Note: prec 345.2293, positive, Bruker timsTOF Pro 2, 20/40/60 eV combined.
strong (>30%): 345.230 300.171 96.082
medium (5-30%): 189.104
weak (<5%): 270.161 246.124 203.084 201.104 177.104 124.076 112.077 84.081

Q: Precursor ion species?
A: [M+H]+
Q: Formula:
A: C19H28N4O2
Q: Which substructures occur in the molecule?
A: amide, lactam, tertiary amine, benzene ring, piperidine
Q: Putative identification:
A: 2-[3-(dimethylamino)piperidin-1-yl]-N-[3-(2-oxopyrrolidin-1-yl)phenyl]acetamide
Q: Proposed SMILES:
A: CN(C)C1CCCN(CC(=O)Nc2cccc(N3CCCC3=O)c2)C1
